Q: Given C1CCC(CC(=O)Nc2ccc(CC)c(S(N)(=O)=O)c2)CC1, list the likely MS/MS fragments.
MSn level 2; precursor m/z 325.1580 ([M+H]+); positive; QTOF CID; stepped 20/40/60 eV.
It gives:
- +++ > 30 %: 120.081 [C8H10N+], 244.170 [C16H22NO+]
- ++ 5–30 %: 77.039 [C6H5+], 103.054 [C8H7+], 325.158 [C16H25N2O3S+]
- + ≤ 5 %: 93.058 [C6H7N+], 94.066 [C6H8N+], 97.101 [C7H13+]
